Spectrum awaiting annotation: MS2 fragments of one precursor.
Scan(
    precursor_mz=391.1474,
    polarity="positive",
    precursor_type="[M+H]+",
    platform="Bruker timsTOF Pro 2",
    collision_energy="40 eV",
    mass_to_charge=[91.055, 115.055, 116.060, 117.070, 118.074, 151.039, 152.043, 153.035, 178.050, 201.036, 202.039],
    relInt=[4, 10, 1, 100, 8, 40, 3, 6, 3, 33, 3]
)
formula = C20H20F2N2O4
smiles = CN(C(=O)NCc1cc2c(cc1OC(F)F)OCO2)C1CCc2ccccc21
